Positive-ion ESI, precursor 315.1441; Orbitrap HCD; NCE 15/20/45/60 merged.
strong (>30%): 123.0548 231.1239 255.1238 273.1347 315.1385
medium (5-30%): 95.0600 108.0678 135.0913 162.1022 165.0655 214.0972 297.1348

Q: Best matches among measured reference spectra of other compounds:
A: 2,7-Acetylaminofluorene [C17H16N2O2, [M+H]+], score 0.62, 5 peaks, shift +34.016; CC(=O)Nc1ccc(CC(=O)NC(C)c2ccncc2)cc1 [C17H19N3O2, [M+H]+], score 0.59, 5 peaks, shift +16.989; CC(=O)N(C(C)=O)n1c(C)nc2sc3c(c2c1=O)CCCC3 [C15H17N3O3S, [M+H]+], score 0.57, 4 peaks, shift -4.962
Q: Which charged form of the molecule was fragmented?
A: [M+H]+
Q: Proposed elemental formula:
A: C16H18N4O3
Q: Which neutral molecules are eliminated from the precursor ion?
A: C2H2O (ketene) to 273.1347
Q: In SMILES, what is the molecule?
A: CC(=O)Nc1ccc(Oc2ccc(NC(C)=O)c(N)c2)cc1N
